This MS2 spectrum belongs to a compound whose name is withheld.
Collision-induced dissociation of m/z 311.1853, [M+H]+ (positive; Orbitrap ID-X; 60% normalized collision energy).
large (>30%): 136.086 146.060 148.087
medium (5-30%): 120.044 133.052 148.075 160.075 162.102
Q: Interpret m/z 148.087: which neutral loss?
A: C10H13NO
Q: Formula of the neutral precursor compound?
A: C18H22N4O
Q: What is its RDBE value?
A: 10
Q: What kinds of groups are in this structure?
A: methoxy, aniline nitrogen, benzene ring, piperazine, pyrimidine
Q: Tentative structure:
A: COc1ccccc1N1CCN(c2ccnc(C3CC3)n2)CC1
Q: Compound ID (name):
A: 2-cyclopropyl-4-[4-(2-methoxyphenyl)piperazin-1-yl]pyrimidine
